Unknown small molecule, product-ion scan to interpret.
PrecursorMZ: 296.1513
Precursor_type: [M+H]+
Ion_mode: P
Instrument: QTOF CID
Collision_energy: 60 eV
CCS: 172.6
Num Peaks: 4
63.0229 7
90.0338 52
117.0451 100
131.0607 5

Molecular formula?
C16H17N5O
Predicted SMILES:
Cc1nc(C(=O)N2CCCC2Cn2cccn2)ccc1C#N
